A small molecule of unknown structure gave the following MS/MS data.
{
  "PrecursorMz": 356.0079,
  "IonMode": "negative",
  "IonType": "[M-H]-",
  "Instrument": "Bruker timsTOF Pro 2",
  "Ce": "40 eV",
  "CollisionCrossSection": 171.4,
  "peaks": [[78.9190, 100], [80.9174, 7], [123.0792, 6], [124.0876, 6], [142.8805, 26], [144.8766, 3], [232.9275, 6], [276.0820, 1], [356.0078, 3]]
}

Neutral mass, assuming [M-H]-: 356.0079 + 1.0073 = 357.0152 Da.
The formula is C13H16BrN3O2S (+1.4 ppm, RDBE 7).
With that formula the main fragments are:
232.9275 C7H6BrO2S-, loss of C6H9N3
124.0876 C6H10N3-, loss of C7H5BrO2S
78.9190 Br-, loss of C13H15N3O2S; bromide
Annotated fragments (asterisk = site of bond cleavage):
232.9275 *S(=O)(=O)c1cccc(C)c1Br
124.0876 *Nc1cc(C(C)C)n[nH]1
Verdict: [nH]1nc(C(C)C)cc1NS(=O)(=O)c1cccc(C)c1Br (formula C13H16BrN3O2S).
